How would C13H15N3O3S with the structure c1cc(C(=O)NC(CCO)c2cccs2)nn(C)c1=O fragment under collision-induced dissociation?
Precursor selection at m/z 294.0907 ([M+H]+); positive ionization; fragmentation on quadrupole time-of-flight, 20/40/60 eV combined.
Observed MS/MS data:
70.029 (int. 3) [C3H4NO+], 80.013 (int. 13) [C4H2NO+], 84.045 (int. 3) [C4H6NO+], 93.044 (int. 4) [C5H5N2+], 94.029 (int. 3) [C5H4NO+], 97.011 (int. 10) [C5H5S+], 111.027 (int. 24) [C6H7S+], 111.055 (int. 16) [C5H7N2O+], 123.026 (int. 5) [C7H7S+], 141.037 (int. 13) [C7H9OS+], 154.062 (int. 100) [C6H8N3O2+], 294.091 (int. 69) [C13H16N3O3S+]
